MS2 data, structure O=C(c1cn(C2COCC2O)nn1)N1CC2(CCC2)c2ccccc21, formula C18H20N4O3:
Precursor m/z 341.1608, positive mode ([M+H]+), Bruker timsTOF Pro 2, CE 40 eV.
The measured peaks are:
- dominant (>30%): 170.0954, 130.0658, 156.0682, 171.0946, 182.0966, 167.0736, 144.0815, 199.0869
CCS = 182.4
